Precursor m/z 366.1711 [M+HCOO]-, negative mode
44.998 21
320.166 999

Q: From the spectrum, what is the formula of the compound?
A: C21H23NO2
Q: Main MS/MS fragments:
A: 320.166 C21H22NO2-
Q: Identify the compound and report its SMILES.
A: O=C(CCC1CCCC1)Nc1ccc(C(=O)c2ccccc2)cc1
Q: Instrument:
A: Orbitrap ID-X
Q: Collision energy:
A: NCE 20
